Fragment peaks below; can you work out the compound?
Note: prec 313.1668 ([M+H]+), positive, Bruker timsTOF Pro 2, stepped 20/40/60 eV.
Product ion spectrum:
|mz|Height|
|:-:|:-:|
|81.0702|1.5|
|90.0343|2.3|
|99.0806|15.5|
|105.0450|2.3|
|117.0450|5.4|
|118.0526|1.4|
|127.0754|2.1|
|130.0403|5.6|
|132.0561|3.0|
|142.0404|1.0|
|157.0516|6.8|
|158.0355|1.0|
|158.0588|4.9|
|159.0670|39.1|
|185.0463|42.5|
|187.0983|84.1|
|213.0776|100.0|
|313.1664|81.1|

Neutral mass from [M+H]+: 313.1668 - 1.0073 = 312.1595 Da.
A 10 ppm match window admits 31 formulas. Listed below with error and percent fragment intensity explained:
C15H25N2O3P -2.4 ppm, 98%
C17H20N4O2 +2.9 ppm, 100%
C16H25ClN2O2 -3.0 ppm, 97%
C16H24O6 +7.2 ppm, 94%
Fragment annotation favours C17H20N4O2, with a +2.9 ppm error and RDBE of 10.
Given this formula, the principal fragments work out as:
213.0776 C11H9N4O+, loss of C6H12O
187.0983 C10H11N4+, loss of C7H10O2
185.0463 C9H5N4O+, loss of C8H16O
159.0670 C8H7N4+, loss of C9H14O2
157.0516 C8H5N4+, loss of C9H16O2
99.0806 C6H11O+, loss of C11H10N4O
What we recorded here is N-(5-cyano-1-ethyl-1H-1,3-benzodiazol-2-yl)-2-methyloxane-3-carboxamide, with formula C17H20N4O2 and SMILES CCn1c(NC(=O)C2CCCOC2C)nc2cc(C#N)ccc21.
